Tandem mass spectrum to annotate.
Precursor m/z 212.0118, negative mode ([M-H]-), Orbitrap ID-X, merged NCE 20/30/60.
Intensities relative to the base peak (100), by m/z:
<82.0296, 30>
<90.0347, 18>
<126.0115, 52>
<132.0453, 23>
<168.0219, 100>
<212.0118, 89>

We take [M-H]-, so the intact neutral weighs 212.0118 + 1.0073 = 213.0191 Da.
6 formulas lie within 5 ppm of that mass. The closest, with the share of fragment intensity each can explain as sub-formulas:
C8H8NO4P -0.1 ppm, 100%
C7H10ClF2NS +0.1 ppm, 23%
C9H8ClNO3 -0.9 ppm, 100%
C7H4FN3O4 +2.3 ppm, 68%
C4H9Cl2N5O +3.1 ppm, 13%
Coverage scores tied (C9H8ClNO3, C8H8NO4P); formula set to C9H8ClNO3 (-0.9 ppm, RDBE 6).
Observed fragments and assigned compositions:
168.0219 C8H7ClNO-, loss of carbon dioxide (CO2)
132.0453 C8H6NO-, loss of CHClO2
126.0115 C6H5ClN-, loss of C3H2O3
90.0347 C6H4N-, loss of C3H3ClO3
Structural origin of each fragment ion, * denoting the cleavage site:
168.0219 *c1ccc(NC(C)=O)cc1Cl
132.0453 *c1ccc(NC(C)=O)cc1*
126.0115 *Nc1ccc(*)c(Cl)c1
Note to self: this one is c1cc(C(=O)O)c(Cl)cc1NC(C)=O, C9H8ClNO3.
